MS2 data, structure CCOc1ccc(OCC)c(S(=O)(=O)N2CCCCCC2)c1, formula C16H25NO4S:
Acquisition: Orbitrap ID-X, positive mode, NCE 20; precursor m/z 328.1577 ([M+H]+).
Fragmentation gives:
m/z:98.096, RelativeIntensity:0.29
m/z:100.112, RelativeIntensity:0.04
m/z:137.060, RelativeIntensity:0.12
m/z:165.091, RelativeIntensity:0.08
m/z:185.027, RelativeIntensity:0.29
m/z:247.064, RelativeIntensity:0.04
m/z:300.127, RelativeIntensity:0.11
m/z:328.158, RelativeIntensity:1.00
